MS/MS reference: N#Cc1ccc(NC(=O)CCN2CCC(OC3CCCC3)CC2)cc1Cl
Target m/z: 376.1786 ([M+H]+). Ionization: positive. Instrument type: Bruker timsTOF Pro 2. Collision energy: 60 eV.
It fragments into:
70.065|4; 71.049|5; 84.080|2; 96.081|32; 98.097|29; 114.092|100; 123.995|7; 135.994|3; 138.092|3; 144.068|3; 151.006|25; 153.022|4; 165.022|6; 179.001|20; 179.037|3; 182.154|2
Collision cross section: 206.7
